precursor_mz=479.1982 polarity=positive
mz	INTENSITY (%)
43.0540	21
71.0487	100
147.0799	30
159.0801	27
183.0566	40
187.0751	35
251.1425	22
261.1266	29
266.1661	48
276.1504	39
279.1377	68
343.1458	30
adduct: [M+H]+
candidate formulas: C27H27FN2O5 (+1.1 ppm), C26H32ClFO5 (-2.7 ppm), C23H40ClO2PS2 (+2.8 ppm), C27H30N2O4S (-3.6 ppm); 138 CHNOPSFCl formulas within 5 ppm
formula: C26H32ClFO5
precursor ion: C26H33ClFO5+
fragments: 279.1377 C19H19O2+; 266.1661 C19H22O+; 187.0751 C12H11O2+; 183.0566 C10H12ClO+; 71.0487 C4H7O+
smiles: CCCC(=O)OC1(C(=O)CCl)C(C)CC2C3CCC4=CC(=O)C=CC4(C)C3(F)C(=O)CC21C
name: clobetasone butyrate
instrument: Orbitrap ID-X
collision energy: NCE 30%
